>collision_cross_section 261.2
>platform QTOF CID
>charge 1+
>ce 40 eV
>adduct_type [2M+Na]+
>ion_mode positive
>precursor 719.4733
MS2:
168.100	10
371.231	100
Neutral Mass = 348.2413
Formula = C20H32N2O3
Precursor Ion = C40H64N4NaO6+
Fragments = 371.231 C20H32N2NaO3+, 168.100 C7H15NNaO2+
Smiles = CC(Cc1ccc(C(C)C)cc1)NC(=O)N(C)CC1(O)CCOCC1
